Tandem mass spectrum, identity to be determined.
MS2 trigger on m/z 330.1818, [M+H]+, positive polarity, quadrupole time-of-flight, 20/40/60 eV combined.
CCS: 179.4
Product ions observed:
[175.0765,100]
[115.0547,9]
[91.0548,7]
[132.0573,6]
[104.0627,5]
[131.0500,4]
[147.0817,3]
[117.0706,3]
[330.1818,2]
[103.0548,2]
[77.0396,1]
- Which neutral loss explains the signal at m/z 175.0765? C7H13N3O
- Identify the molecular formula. C18H23N3O3
- Proposed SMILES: COc1ccc(C(=O)N2CCC3C(C2)NC(=O)N3C)cc1C1CC1
